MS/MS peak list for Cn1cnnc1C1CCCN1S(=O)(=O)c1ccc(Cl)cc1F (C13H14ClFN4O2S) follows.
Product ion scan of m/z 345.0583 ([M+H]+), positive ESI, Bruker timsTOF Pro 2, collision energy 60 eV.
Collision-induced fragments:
strong (>30%): 128.9911 144.9859
medium (5-30%): 116.9909 156.9973 108.9848 192.9526 [C6H3ClFO2S+] 84.0559 [C3H6N3+]
weak (<5%): 93.0143 [C6H2F+]
Collision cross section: 171.1
